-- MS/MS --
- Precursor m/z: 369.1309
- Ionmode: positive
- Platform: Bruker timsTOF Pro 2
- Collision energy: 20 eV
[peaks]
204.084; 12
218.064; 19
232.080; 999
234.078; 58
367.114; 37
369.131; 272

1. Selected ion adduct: [M+H]+
2. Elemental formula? C17H24N2O3S2
3. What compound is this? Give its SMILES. Cc1sc(-n2c(C)ccc2C)c(C(=O)NCCCS(C)(=O)=O)c1C
